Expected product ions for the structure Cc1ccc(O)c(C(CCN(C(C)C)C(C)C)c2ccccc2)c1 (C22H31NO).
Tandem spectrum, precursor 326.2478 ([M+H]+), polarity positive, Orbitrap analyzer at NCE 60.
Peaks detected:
big peaks: m/z 72.081 [C4H10N+]; 91.054 [C7H7+]; 117.070 [C9H9+]; 119.086 [C9H11+]; 121.065 [C8H9O+]; 147.081 [C10H11O+]; 197.097 [C14H13O+]
mid-size peaks: m/z 93.070 [C7H9+]; 115.055 [C9H7+]; 169.102 [C13H13+]; 179.086 [C14H11+]; 182.073 [C13H10O+]
